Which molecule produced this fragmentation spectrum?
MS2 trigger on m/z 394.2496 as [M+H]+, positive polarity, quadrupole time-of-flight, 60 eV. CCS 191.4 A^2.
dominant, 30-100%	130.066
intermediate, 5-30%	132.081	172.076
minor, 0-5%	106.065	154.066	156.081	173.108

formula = C24H31N3O2
smiles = CCN(CCNC(=O)CCC1CN(C(C)=O)c2ccccc21)c1cccc(C)c1
